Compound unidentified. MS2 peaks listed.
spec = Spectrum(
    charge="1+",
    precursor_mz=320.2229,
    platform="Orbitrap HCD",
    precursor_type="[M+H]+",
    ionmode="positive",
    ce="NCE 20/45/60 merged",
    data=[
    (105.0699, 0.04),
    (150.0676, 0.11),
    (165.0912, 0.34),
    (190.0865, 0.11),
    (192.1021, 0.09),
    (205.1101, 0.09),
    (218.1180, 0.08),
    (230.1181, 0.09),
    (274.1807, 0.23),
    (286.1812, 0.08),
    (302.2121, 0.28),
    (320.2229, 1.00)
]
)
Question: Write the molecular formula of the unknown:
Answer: C19H29NO3
Question: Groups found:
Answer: alcohol, methoxy, tertiary amine, benzene ring, piperidine
Question: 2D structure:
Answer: COc1cc2c(cc1OC)C1CC(O)C(CC(C)C)CN1CC2
